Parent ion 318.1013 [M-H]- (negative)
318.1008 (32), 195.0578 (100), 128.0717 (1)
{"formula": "C16H18ClN3O2", "fragments": "195.0578 C11H12ClO-", "smiles": "Cn1cc(NC(=O)C2(c3cccc(Cl)c3)CCOCC2)cn1", "instrument": "Bruker timsTOF Pro 2", "collision_energy": "20 eV", "ccs": "187.8"}
